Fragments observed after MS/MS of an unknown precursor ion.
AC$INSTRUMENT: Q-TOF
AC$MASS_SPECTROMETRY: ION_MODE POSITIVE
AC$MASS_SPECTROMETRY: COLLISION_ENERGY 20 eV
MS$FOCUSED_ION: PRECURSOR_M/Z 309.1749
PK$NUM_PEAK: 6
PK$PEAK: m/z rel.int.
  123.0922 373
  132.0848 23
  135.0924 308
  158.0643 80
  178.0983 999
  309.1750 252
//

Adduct [M+H]+ -> M = 309.1749 - 1.0073 = 308.1676 Da
Taking C15H24N4OS from the 21 candidates at 10 ppm (+1.8 ppm error, RDBE 6).
Here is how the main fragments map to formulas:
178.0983 C9H12N3O+, loss of C6H13NS
158.0643 C7H12NOS+, loss of C8H13N3
135.0924 C8H11N2+, loss of C7H14N2OS
123.0922 C7H11N2+, loss of C8H14N2OS
Suggested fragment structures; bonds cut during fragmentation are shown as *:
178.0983 *C(=O)NCc1cccnc1N(C)C
158.0643 *C(=O)N1CCSC(C)C1C
135.0924 *Cc1cccnc1N(C)C
123.0922 *c1cccnc1N(C)C
The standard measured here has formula C15H24N4OS and structure N(C)(C)c1ncccc1CNC(=O)N1CCSC(C)C1C.
